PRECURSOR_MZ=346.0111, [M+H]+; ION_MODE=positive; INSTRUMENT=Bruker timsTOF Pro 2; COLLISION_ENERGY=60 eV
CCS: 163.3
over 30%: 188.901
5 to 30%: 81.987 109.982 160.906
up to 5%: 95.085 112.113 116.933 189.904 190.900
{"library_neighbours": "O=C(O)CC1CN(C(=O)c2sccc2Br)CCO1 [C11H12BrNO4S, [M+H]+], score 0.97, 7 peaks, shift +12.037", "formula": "C13H16BrNO3S", "fragments": "188.901 C5H2BrOS+; 160.906 C4H2BrS+; 109.982 C5H2OS+; 81.987 C4H2S+", "rdbe": "6", "smiles": "CC1CCC(NC(=O)c2sccc2Br)(C(=O)O)CC1", "name": "1-(3-bromothiophene-2-amido)-4-methylcyclohexane-1-carboxylic acid"}
